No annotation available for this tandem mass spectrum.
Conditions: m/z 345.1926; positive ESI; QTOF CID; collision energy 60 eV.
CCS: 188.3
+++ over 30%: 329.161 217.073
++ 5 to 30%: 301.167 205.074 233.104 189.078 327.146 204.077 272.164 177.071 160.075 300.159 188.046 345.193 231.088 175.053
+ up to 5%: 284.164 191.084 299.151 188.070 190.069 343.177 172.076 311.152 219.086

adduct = [M+H]+
formula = C18H24N4O3
smiles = COc1cc2nc(N3CC4CCCC(C3)C4O)nc(N)c2cc1OC
